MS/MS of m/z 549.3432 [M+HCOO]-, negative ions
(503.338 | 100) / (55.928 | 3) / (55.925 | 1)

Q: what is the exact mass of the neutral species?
504.3451
Give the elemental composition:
C30H48O6
Into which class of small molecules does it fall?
Lipids and lipid-like molecules > Prenol lipids > Triterpenoids
Chemical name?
arjungenin
What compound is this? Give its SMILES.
CC1(C)CCC2(C(=O)O)CCC3(C)C(=CCC4C5(C)CC(O)C(O)C(C)(CO)C5CCC43C)C2C1O
Instrument:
Orbitrap ID-X
Energy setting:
20% (normalized)
